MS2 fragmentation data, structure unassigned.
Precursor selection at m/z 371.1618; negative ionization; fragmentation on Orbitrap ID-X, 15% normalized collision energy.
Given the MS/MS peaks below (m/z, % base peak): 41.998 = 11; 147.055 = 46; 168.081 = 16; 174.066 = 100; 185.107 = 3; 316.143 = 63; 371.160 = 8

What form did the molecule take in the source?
[M-H]-
Chemical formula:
C21H20N6O
What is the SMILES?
O=C(NC1CCCc2c1[nH]c1ccccc21)C(c1ccccc1)n1cnnn1
